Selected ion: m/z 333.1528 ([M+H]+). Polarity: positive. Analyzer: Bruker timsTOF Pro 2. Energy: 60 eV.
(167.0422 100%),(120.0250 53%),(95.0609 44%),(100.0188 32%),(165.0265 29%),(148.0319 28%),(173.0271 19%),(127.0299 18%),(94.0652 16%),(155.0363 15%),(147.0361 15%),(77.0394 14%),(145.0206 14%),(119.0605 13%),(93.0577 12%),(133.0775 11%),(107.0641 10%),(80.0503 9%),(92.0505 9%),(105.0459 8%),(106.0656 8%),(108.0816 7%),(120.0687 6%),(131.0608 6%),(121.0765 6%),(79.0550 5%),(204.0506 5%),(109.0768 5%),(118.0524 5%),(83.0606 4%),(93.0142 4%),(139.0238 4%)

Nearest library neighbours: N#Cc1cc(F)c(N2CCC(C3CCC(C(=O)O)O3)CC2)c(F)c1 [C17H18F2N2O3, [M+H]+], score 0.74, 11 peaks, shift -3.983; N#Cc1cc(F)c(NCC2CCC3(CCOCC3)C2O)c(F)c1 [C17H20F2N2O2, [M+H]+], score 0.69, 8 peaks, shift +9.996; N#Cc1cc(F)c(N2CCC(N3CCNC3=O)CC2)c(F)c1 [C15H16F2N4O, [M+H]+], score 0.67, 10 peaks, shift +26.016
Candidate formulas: C17H18F2N4O (+2.0 ppm), C12H24F3N2O3P (-6.4 ppm), C14H22F2N4OS (-8.2 ppm), C11H23ClF2N4O3 (+8.6 ppm); 51 CHNOPSFCl formulas within 10 ppm
Formula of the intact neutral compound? C17H18F2N4O
Formula, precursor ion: C17H19F2N4O+
Can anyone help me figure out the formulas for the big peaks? 167.0422 C8H5F2N2+, 120.0250 C7H3FN+, 95.0609 C5H7N2+
Equivalents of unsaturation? 10
Any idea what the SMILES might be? COCC1CN(c2c(F)cc(C#N)cc2F)CC1c1cnn(C)c1
